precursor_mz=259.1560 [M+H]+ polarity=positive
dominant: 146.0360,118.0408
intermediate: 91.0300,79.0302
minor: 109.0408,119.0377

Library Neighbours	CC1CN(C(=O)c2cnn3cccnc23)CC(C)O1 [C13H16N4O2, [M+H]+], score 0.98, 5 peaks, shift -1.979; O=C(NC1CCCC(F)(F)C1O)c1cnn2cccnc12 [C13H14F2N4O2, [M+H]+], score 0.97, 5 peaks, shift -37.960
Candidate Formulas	C14H18N4O (+2.6 ppm), C14H26S2 (+4.4 ppm), C8H20F2N4O3 (-6.3 ppm), C13H22O5 (+7.7 ppm); 10 CHNOPSFCl formulas within 10 ppm
Formula	C14H18N4O
Smiles	CC1CCCCC1NC(=O)c1cnn2cccnc12
Instrument	Bruker timsTOF Pro 2
Collision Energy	60 eV
Ccs	160.4
